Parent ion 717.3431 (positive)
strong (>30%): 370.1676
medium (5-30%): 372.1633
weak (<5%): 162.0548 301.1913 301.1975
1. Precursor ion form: [2M+Na]+
2. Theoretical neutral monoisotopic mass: 347.1780
3. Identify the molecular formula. C17H25N5OS
4. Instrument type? Bruker timsTOF Pro 2
5. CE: stepped 20/40/60 eV
6. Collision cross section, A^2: 255.7
